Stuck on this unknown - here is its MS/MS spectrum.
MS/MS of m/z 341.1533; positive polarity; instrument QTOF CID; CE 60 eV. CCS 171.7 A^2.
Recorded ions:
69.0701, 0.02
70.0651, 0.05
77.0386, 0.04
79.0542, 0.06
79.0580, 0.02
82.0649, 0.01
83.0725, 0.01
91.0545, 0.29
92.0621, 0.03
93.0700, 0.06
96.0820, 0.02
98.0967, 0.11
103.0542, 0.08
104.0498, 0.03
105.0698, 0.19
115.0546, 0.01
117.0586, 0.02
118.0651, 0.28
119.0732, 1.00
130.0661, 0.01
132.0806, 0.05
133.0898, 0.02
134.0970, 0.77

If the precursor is [M+H]+, then M = 341.1533 - 1.0073 = 340.1460 Da.
Elemental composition C16H24N2O4S (+1.0 ppm, RDBE 6), picked from 57 formulas within 10 ppm.
Top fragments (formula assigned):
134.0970 C9H12N+, loss of C7H13NO4S
119.0732 C8H9N+, loss of C8H16NO4S
118.0651 C8H8N+, loss of C8H17NO4S
105.0698 C8H9+, loss of C8H16N2O4S
103.0542 C8H7+, loss of C8H18N2O4S
98.0967 C6H12N+, loss of C10H13NO4S
91.0545 C7H7+, loss of C9H18N2O4S; benzyl/tropylium
Bond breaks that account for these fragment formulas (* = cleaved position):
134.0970 *C(Cc1ccccc1)N(*)C
105.0698 *C(*)Cc1ccccc1
103.0542 *C(*)Cc1ccccc1
98.0967 *N1CCCCCC1
Our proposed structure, CN(C(Cc1ccccc1)C(=O)O)S(=O)(=O)N1CCCCCC1, matches the formula C16H24N2O4S.
